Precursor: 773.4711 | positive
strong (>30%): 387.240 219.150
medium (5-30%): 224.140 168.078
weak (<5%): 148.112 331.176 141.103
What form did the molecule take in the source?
[2M+H]+
Formula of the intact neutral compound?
C21H30N4O3
Molecular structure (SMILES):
Cc1cc(C)c(NC(=O)CN(C)CC(=O)Nc2cc(C(C)(C)C)no2)c(C)c1
Name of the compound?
N-(3-tert-butyl-1,2-oxazol-5-yl)-2-[methyl({[(2,4,6-trimethylphenyl)carbamoyl]methyl})amino]acetamide
Instrument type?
Bruker timsTOF Pro 2
Energy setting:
stepped 20/40/60 eV
CCS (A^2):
279.3
